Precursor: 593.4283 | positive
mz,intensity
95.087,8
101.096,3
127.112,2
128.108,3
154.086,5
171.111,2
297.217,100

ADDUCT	[2M+H]+
FORMULA	C16H28N2O3
PRECURSOR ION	C32H57N4O6+
GROUPS	methoxy; urea; pyrrolidine
SMILES	COC1(C)CC(NC(=O)N2CCC3(CCOC3)C2)C1(C)C
INSTRUMENT	Bruker timsTOF Pro 2
COLLISION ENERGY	20/40/60 eV combined
CCS	252.7
